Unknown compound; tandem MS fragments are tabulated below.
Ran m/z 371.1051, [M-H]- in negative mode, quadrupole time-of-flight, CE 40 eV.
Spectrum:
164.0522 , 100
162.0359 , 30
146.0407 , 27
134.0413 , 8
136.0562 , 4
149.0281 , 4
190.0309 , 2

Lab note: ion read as [M-H]-, so M = 371.1051 + 1.0073 = 372.1124 Da.
133 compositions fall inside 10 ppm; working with C19H17FN2O5 (+0.6 ppm; RDBE 12).
Annotated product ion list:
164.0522 C9H7FNO-, loss of C10H9NO4
162.0359 C9H5FNO-, loss of C10H11NO4
146.0407 C9H5FN-, loss of C10H11NO5
136.0562 C8H7FN-, loss of C11H9NO5
134.0413 C8H5FN-, loss of C11H11NO5
Substructures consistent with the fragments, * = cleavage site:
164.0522 *C1CC(=O)Nc2cc(F)ccc21
162.0359 *C1CC(=O)Nc2cc(F)ccc21
All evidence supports C19H17FN2O5 with the connectivity COc1ccc(CNC(=O)C2CC(=O)Nc3cc(F)ccc32)cc1C(=O)O.
